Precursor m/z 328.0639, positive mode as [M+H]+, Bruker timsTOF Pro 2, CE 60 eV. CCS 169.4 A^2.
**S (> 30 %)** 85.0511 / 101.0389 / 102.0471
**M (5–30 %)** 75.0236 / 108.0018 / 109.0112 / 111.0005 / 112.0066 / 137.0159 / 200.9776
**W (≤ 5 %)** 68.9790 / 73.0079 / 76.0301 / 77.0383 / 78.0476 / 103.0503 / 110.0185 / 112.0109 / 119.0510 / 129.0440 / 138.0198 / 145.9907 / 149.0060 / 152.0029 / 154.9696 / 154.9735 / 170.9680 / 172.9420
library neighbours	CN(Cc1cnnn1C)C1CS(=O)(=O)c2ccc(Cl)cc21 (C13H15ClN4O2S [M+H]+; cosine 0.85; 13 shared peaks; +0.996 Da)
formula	C12H14ClN5O2S
precursor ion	C12H15ClN5O2S+
fragments	200.9776 C8H6ClO2S+; 137.0159 C8H6Cl+; 112.0066 C6H5Cl+; 109.0112 C6H5S+; 102.0471 C8H6+; 101.0389 C8H5+; 85.0511 C2H5N4+; 75.0236 C6H3+
smiles	CN(Cc1nnn(C)n1)C1CS(=O)(=O)c2ccc(Cl)cc21
